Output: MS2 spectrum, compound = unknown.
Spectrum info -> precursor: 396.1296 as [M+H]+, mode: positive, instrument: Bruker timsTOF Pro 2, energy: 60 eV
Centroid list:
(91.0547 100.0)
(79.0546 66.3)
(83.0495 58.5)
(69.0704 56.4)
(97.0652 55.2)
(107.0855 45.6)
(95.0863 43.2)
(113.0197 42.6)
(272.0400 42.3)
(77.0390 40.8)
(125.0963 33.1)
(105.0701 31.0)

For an [M+H]+ ion, the uncharged species has mass 396.1296 - 1.0073 = 395.1223 Da.
10 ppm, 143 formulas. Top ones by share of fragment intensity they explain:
C11H21N7O7S 0.0 ppm, 100%
C14H18ClN9O3 +0.5 ppm, 100%
C13H18N9O4P +1.0 ppm, 100%
C19H17N5O5 -1.6 ppm, 100%
C19H20ClF2N3O2 +2.8 ppm, 100%
NOTE: C19H20ClF2N3O2 and C19H17N5O5 tie on coverage -> reporting C19H20ClF2N3O2 (+2.8 ppm, RDBE 10)
Going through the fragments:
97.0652 C6H9O+, loss of C13H12ClF2N3O
91.0547 C7H7+, loss of C12H14ClF2N3O2
83.0495 C5H7O+, loss of C14H14ClF2N3O
79.0546 C6H7+, loss of C13H14ClF2N3O2
69.0704 C5H9+, loss of C14H12ClF2N3O2
We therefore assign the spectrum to CN(c1cnn(-c2ccc(F)cc2F)c(=O)c1Cl)C1C2CCOC2C1(C)C, a compound of formula C19H20ClF2N3O2.
